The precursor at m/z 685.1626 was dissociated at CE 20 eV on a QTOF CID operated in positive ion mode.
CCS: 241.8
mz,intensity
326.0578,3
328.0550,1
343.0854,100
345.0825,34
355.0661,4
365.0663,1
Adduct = [2M+H]+
Formula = C18H15ClN2O3
Smiles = c1(C(N)=O)ccc(Cl)c(NC(=O)c2oc3c(C)cccc3c2C)c1
Name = N-(5-carbamoyl-2-chlorophenyl)-3,7-dimethyl-1-benzofuran-2-carboxamide
